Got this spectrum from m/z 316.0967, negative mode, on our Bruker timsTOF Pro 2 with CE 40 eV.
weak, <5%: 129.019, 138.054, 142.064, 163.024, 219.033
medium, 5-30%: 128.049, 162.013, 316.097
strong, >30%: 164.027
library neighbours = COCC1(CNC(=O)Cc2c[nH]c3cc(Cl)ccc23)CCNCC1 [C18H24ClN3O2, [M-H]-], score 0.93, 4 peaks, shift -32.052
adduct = [M-H]-
candidate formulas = C15H16ClN5O (-1.1 ppm), C10H18F3N3O3S (+5.9 ppm), C17H16FNO4 (-7.4 ppm); 52 CHNOPSFCl formulas within 10 ppm
formula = C15H16ClN5O
fragments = 164.027 C9H7ClN-; 142.064 C10H8N-; 128.049 C9H6N-
smiles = Cc1nnc(CNC(=O)Cc2c[nH]c3cc(Cl)ccc23)n1C
